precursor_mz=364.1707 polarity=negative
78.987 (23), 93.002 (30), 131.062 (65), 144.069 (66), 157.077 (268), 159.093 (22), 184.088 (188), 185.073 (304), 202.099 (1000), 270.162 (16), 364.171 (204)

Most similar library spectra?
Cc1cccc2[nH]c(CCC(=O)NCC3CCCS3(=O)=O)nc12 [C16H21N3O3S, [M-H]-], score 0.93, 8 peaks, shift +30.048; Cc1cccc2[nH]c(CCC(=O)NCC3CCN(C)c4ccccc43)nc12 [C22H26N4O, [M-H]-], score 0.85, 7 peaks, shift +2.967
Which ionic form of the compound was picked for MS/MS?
[M-H]-
Write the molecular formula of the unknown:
C18H27N3O3S
Annotate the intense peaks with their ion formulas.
202.099 C11H12N3O-; 185.073 C11H9N2O-; 184.088 C11H10N3-; 157.077 C10H9N2-; 144.069 C9H8N2-; 131.062 C8H7N2-; 93.002 C2H5O2S-
Structural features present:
amide; sulfone; benzene ring; imidazole
Assigned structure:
Cc1cccc2[nH]c(CCC(=O)NC(CC(C)C)CS(C)(=O)=O)nc12
Which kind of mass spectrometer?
Bruker timsTOF Pro 2
Collision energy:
20/40/60 eV combined
Collision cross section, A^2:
185.6
